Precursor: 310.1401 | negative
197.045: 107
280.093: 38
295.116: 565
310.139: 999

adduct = [M-H]-
candidate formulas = C12H23F2N3O2S (-1.7 ppm), C15H22FN3OS (+2.0 ppm), C14H21N3O5 (-2.4 ppm), C20H19F2N (-3.8 ppm), C14H27ClFNOS (-3.9 ppm); 11 CHNOPSFCl formulas within 5 ppm
formula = C14H21N3O5
fragments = 295.116 C13H17N3O5-; 280.093 C12H14N3O5-; 197.045 C9H9O5-
rdbe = 6
class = Benzenoids > Benzene and substituted derivatives > Benzoic acids and derivatives
name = Leonurine
smiles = COc1cc(C(=O)OCCCCN=C(N)N)cc(OC)c1O
instrument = Orbitrap ID-X
collision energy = NCE 20
